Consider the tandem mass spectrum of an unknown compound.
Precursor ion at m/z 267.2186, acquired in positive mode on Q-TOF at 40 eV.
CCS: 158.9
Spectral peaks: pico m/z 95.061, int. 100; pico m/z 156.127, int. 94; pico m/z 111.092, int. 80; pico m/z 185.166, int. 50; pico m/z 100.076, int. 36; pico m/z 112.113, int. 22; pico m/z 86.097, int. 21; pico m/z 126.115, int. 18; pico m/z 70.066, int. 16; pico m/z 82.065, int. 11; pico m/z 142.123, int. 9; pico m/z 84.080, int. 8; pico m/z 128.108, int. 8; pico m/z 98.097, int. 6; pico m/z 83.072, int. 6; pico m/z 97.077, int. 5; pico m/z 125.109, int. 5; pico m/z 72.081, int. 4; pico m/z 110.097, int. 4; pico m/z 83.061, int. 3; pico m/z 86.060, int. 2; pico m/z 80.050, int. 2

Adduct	[M+H]+
Neutral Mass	266.2107
Precursor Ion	C14H27N4O+
Fragments	185.166 C10H21N2O+; 156.127 C8H16N2O+; 111.092 C6H11N2+; 100.076 C5H10NO+; 95.061 C5H7N2+
Formula	C14H26N4O
Rdbe	4
Groups	alcohol; tertiary amine; piperazine; imidazole
Name	1-{2-ethyl-4-[(1-methyl-1H-imidazol-2-yl)methyl]piperazin-1-yl}propan-2-ol
Smiles	CCC1CN(Cc2nccn2C)CCN1CC(C)O
